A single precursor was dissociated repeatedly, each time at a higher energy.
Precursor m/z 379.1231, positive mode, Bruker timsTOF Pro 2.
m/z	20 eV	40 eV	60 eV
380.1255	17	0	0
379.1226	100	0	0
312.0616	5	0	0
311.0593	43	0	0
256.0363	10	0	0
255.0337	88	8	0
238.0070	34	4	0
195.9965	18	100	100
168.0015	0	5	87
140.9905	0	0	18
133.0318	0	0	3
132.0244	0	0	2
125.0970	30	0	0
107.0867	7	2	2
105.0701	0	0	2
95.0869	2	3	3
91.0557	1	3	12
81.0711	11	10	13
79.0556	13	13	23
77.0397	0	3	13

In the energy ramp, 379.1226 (C19H21ClFN2O3+) starts as the base peak and 195.9965 (C9H4ClFNO+) ends as it.
Adduct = [M+H]+
Fragments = 311.0593 C14H13ClFN2O3+, 255.0337 C11H9ClFN2O2+, 238.0070 C11H6ClFNO2+, 195.9965 C9H4ClFNO+, 168.0015 C8H4ClFN+, 125.0970 C8H13O+, 81.0711 C6H9+
Formula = C19H20ClFN2O3
Smiles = Cc1onc(-c2c(F)cccc2Cl)c1C(=O)NC1CCOC2(CCC2)C1
